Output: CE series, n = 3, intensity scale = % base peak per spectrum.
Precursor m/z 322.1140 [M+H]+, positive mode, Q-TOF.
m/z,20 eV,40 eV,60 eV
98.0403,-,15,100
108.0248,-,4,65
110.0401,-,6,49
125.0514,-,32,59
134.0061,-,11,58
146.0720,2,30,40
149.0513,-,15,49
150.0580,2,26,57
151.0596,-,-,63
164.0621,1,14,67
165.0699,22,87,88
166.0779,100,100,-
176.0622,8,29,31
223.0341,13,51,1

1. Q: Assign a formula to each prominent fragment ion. 110.0401 C6H5FN+, 108.0248 C6H3FN+
2. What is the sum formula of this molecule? C14H16FN5OS
3. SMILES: C=C(C)CSCC(=O)Nc1cc(-n2nnnc2C)ccc1F
